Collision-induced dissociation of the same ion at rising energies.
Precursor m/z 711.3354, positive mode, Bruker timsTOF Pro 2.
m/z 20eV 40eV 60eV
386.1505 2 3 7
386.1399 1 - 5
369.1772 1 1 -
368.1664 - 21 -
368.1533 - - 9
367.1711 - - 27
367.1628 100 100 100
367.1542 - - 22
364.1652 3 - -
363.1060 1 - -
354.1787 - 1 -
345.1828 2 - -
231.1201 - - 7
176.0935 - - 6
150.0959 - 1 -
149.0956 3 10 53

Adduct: [2M+Na]+
Fragments: 367.1628 C19H24N2NaO4+, 149.0956 C10H13O+
Formula: C19H24N2O4
Smiles: COc1c(C)cc(CN(C)C(=O)C(C)NC(=O)c2ccoc2)cc1C
Name: 2-[(furan-3-yl)formamido]-N-[(4-methoxy-3,5-dimethylphenyl)methyl]-N-methylpropanamide
